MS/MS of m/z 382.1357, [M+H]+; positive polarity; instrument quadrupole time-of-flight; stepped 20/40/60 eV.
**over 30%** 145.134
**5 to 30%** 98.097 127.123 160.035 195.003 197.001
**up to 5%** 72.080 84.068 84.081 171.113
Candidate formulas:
C18H24ClN3O2S (+1.7 ppm), C13H25Cl2N7S (+3.9 ppm), C13H24N3O8P (-4.4 ppm), C14H20N7O4P (-7.9 ppm); 114 CHNOPSFCl formulas within 10 ppm
Proposed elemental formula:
C18H24ClN3O2S
Identify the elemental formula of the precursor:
C18H25ClN3O2S+
What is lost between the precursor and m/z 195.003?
C8H17N3O2
Proposed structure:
N1(CC(C)O)CCN(C(=O)NCc2sc3ccc(Cl)cc3c2C)CC1
